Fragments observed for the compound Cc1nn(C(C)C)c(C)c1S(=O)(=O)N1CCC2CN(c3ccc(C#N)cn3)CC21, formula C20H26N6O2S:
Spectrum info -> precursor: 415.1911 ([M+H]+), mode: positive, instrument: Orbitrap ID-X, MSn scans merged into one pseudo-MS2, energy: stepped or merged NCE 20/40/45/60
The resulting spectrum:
41.039 -- 11.1 | 42.034 -- 44.5 | 65.038 -- 6.7 |
66.046 -- 2.4 | 67.054 -- 2.1 | 82.065 -- 5.1 |
84.081 -- 4.3 | 94.065 -- 2.7 | 111.055 -- 6.8 |
123.066 -- 7.0 | 132.055 -- 2.2 | 159.022 -- 100.0 |
171.066 -- 2.1 | 201.069 -- 65.1 | 213.114 -- 6.3 |
277.075 -- 3.9 | 415.191 -- 66.0
